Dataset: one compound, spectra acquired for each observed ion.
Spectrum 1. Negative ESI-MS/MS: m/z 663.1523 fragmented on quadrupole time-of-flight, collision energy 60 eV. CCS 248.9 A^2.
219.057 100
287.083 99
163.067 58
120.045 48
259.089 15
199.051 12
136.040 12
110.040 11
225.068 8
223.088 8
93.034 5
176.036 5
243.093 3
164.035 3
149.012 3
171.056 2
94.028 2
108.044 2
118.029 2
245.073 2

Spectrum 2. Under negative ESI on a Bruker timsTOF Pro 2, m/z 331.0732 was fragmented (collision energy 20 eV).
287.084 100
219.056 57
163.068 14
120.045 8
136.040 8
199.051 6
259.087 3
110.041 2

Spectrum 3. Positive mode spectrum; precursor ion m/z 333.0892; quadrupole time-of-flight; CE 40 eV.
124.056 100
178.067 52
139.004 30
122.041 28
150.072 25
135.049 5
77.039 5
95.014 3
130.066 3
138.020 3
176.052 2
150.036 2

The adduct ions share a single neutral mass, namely 332.0798 from 663.1523 as [2M-H]-, 332.0805 from 331.0732 as [M-H]-, 332.0819 from 333.0892 as [M+H]+.
What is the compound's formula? C16H13FN2O5. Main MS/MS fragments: from the [2M-H]- precursor, 287.083 C15H12FN2O3-, 259.089 C14H12FN2O2-, 219.057 C11H8FN2O2-, 163.067 C9H8FN2-, 120.045 C7H6NO-. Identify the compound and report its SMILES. O=C(O)c1ccc(C(=O)NC2CCN(c3ccccc3F)C2=O)o1.
